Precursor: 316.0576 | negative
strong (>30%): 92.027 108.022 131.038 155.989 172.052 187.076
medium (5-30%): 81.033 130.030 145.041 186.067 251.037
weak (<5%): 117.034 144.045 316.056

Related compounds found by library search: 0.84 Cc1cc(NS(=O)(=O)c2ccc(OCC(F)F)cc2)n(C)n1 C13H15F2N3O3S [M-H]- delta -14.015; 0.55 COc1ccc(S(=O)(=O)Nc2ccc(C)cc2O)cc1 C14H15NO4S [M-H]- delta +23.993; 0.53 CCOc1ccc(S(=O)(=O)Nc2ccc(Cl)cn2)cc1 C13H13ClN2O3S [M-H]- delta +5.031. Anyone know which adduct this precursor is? [M-H]-. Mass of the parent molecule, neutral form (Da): 317.0646. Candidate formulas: C12H13F2N3O3S (+1.0 ppm), C12H11ClF3N5 (-2.0 ppm), C15H7N7O2 (-3.9 ppm); 69 CHNOPSFCl formulas within 10 ppm. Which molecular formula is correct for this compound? C12H13F2N3O3S. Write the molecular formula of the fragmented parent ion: C12H12F2N3O3S-. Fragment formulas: 251.037 C10H9N3O3S-. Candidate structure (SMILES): Cn1nccc1NS(=O)(=O)c1ccc(OCC(F)F)cc1. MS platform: Bruker timsTOF Pro 2. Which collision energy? 40 eV. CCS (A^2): 170.9.
